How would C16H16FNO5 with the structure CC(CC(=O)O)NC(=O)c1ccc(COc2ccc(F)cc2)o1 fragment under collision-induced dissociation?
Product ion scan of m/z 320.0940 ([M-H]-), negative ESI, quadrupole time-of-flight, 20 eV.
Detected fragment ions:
110.0250 11
191.0515 7
234.0573 95
320.0941 100
CCS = 170.0
